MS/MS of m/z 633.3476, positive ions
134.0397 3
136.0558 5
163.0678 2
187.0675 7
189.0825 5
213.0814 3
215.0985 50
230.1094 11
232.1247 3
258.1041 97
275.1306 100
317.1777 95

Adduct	[2M+H]+
Formula	C17H21FN4O
Fragments	317.1777 C17H22FN4O+, 275.1306 C14H16FN4O+, 258.1041 C14H13FN3O+, 215.0985 C13H12FN2+, 189.0825 C11H10FN2+, 136.0558 C8H7FN+, 134.0397 C8H5FN+
Smiles	CC(C)N1C(=O)NC2CN(Cc3cc(F)ccc3C#N)CCC21
Instrument	Bruker timsTOF Pro 2
Collision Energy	60 eV
Ccs	243.0
